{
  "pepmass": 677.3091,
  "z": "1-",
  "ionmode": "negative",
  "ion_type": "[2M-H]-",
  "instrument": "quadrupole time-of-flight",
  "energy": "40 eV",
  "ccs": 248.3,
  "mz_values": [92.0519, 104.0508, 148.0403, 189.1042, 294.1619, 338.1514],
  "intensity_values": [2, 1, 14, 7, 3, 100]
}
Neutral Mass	339.1583
Formula	C19H21N3O3
Fragments	338.1514 C19H20N3O3-; 294.1619 C18H20N3O-; 189.1042 C11H13N2O-; 148.0403 C8H6NO2-
Smiles	O=C(NC(Cc1ccncc1)C(=O)O)c1cccc(N2CCCC2)c1
Name	3-(pyridin-4-yl)-2-{[3-(pyrrolidin-1-yl)phenyl]formamido}propanoic acid
